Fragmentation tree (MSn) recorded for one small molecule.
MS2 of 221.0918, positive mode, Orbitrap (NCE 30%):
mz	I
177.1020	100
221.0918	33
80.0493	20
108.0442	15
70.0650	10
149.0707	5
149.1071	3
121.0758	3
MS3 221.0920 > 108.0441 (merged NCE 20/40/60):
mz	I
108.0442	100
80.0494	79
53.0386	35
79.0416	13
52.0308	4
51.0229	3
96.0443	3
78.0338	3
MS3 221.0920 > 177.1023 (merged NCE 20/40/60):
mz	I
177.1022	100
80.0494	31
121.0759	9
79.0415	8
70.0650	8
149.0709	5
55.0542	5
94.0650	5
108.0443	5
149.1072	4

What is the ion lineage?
C11H13N2O3+ -(C5H7NO2)-> C6H6NO+
C11H13N2O3+ -(CO2)-> C10H13N2O+
ADDUCT	[M+H]+
FORMULA	C11H12N2O3
SMILES	O=C(O)C1CCCN1C(=O)c1ccncc1
